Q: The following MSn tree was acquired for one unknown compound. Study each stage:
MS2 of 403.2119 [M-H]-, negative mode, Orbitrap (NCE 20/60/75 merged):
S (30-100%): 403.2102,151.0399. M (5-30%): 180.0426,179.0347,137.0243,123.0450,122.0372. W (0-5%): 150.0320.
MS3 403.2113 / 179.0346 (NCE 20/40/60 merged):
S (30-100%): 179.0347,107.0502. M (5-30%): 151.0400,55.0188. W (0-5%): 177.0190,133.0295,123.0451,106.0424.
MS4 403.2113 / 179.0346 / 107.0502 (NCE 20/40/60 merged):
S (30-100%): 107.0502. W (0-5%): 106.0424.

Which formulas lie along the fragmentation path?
C23H31O6-, minus C14H24O2 gives C9H7O4-, minus C2O3 gives C7H7O-
Formula: C23H32O6
Smiles: CC1CCC2C(C)(C)C(O)C(O)CC2(C)C12Cc1c(O)cc(CO)c(C=O)c1O2
Name: Mer NF5003B
